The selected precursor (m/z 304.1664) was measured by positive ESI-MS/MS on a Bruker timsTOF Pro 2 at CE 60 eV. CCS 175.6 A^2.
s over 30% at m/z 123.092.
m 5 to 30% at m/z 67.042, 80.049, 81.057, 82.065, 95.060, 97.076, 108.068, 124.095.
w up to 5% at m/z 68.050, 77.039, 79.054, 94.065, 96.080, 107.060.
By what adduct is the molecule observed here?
[M+H]+
Formula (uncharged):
C16H21N3O3
Which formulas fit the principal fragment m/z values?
123.092 C7H11N2+, 108.068 C6H8N2+, 82.065 C5H8N+, 80.049 C5H6N+, 67.042 C4H5N+
IHD?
8
What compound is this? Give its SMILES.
O=C(OCCc1c(C)n[nH]c1C)c1noc2c1CCCCC2
State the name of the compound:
2-(3,5-dimethyl-1H-pyrazol-4-yl)ethyl 4H,5H,6H,7H,8H-cyclohepta[d][1,2]oxazole-3-carboxylate
